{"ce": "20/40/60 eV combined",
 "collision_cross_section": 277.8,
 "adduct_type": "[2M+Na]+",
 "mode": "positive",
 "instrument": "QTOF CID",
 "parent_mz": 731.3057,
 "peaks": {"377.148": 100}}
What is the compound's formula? C20H22N2O4.
